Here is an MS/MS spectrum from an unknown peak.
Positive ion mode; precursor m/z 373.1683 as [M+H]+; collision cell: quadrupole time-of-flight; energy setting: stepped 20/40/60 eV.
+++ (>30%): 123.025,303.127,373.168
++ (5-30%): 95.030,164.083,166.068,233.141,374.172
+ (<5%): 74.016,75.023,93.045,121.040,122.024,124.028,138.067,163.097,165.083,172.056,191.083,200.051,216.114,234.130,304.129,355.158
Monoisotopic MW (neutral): 372.1598. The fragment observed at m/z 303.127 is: C15H16FN4O2+. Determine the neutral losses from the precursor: H2O (water) to 355.158. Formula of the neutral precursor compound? C19H21FN4O3. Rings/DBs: 11. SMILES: CC(C)C(=O)Nc1cc(C(=O)NCCNC(=O)c2ccc(F)cc2)ccn1.
